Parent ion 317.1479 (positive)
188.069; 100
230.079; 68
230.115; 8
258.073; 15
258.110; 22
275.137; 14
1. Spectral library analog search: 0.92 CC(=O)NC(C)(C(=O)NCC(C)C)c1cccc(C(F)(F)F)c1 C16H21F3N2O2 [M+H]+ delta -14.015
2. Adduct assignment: [M+H]+
3. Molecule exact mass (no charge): 316.1399
4. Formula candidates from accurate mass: C10H25FN4O2S2 (+1.0 ppm), C15H19F3N2O2 (+2.4 ppm), C12H21ClN6O2 (-2.6 ppm), C10H17F5N6 (-9.1 ppm); 42 CHNOPSFCl formulas within 10 ppm
5. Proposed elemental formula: C15H19F3N2O2
6. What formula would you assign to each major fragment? 258.110 C13H15F3NO+, 230.079 C11H11F3NO+, 188.069 C9H9F3N+
7. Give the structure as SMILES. CCCNC(=O)C(C)(NC(C)=O)c1cccc(C(F)(F)F)c1
8. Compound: 2-acetamido-N-propyl-2-[3-(trifluoromethyl)phenyl]propanamide
9. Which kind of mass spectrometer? Bruker timsTOF Pro 2
10. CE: 20 eV
11. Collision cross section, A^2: 169.0
